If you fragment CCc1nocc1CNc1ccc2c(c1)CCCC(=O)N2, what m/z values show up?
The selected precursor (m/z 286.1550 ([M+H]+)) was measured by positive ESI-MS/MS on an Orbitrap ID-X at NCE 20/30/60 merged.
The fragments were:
large (over 30%): 54.0337 [C3H4N+], 82.0286 [C4H4NO+], 121.0757 [C7H9N2+], 176.0944 [C10H12N2O+], 286.1544 [C16H20N3O2+]
medium (5 to 30%): 132.0805 [C9H10N+], 147.0914 [C9H11N2+], 177.1021 [C10H13N2O+]
